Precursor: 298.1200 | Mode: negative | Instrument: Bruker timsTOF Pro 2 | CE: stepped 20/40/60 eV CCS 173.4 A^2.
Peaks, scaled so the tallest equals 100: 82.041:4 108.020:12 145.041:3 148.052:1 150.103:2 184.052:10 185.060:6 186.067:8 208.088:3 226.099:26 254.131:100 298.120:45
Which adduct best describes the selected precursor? [M-H]-
What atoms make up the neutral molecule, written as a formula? C16H17N3O3
What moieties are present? carboxylic acid; amide; benzene ring; pyrazole
Enter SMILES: O=C(O)c1cccc(C(=O)Nc2ccnn2CC2CCC2)c1
